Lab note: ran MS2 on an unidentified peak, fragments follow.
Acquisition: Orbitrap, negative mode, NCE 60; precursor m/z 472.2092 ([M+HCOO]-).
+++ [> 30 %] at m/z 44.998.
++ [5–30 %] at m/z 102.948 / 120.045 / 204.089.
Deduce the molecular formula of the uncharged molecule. C23H29N3O5. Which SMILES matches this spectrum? CCOc1ccc(N2CC(CNC(=O)NCc3ccc(OC)c(OC)c3)CC2=O)cc1.
